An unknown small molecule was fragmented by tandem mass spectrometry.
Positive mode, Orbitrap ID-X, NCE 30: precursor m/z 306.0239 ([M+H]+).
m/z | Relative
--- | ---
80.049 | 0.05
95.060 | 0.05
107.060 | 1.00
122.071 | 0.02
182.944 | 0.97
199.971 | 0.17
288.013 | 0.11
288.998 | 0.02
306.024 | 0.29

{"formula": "C13H12BrN3O", "smiles": "O=C(c1ccc(Br)cc1)N1CCc2nc[nH]c2C1"}
